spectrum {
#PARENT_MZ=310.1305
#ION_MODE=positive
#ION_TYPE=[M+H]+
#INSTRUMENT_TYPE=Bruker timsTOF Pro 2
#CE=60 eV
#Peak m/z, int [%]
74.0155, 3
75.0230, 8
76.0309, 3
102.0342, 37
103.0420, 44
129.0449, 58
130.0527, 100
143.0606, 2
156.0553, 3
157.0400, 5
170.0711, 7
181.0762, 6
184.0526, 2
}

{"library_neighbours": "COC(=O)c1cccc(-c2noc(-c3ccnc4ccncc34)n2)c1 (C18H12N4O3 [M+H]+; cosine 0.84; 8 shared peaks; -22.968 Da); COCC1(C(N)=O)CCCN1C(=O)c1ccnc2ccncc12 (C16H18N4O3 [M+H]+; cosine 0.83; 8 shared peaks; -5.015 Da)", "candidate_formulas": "C11H18F3N5S (-0.9 ppm), C16H15N5O2 (+2.1 ppm), C8H16F5N5O2 (+2.6 ppm), C8H19F4N5OS (-4.6 ppm), C10H20ClN5O4 (+9.2 ppm); 32 CHNOPSFCl formulas within 10 ppm", "formula": "C16H15N5O2", "groups": "amide; pyridine", "smiles": "Cc1nc(C2(NC(=O)c3ccnc4ccncc34)CCC2)no1"}
